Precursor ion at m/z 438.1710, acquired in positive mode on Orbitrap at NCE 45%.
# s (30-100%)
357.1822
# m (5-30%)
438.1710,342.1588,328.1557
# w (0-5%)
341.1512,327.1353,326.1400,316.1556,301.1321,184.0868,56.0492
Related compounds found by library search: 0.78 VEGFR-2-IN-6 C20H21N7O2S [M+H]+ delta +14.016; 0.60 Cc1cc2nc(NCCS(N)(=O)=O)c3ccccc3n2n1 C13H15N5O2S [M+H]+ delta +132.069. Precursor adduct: [M+H]+. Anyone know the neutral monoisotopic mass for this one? 437.1634. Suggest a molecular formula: C21H23N7O2S. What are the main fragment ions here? 357.1822 C21H21N6+; 342.1588 C20H18N6+; 341.1512 C20H17N6+; 328.1557 C20H18N5+. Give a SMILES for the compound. Cc1ccc(Nc2nccc(N(C)c3ccc4c(C)n(C)nc4c3)n2)cc1S(N)(=O)=O. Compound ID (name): Pazopanib.
